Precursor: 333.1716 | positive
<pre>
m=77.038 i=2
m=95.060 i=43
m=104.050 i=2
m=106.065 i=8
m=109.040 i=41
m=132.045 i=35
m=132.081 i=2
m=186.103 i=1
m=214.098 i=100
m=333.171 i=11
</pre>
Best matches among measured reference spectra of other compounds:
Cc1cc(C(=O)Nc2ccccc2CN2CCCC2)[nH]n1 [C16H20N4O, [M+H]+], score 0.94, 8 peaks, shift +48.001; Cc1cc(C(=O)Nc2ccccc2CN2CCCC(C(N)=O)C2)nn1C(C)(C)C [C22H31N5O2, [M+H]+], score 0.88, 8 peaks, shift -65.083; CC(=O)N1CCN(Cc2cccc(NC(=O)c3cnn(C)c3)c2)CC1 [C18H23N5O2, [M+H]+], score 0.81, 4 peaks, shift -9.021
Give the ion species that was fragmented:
[M+H]+
Possible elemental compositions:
C14H25ClF4N2 (+0.3 ppm), C20H20N4O (+1.8 ppm), C18H30Cl2O (-9.2 ppm); 42 CHNOPSFCl formulas within 10 ppm
Deduce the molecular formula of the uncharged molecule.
C20H20N4O
Major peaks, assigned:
214.098 C12H12N3O+; 132.045 C8H6NO+; 109.040 C5H5N2O+; 106.065 C7H8N+
Q: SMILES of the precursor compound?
c1c(C)n[nH]c1C(=O)Nc1ccccc1CN1CCc2ccccc21
Library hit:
N-{2-[(2,3-dihydro-1H-indol-1-yl)methyl]phenyl}-3-methyl-1H-pyrazole-5-carboxamide
Instrument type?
Bruker timsTOF Pro 2
Which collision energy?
20/40/60 eV combined
CCS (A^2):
178.6
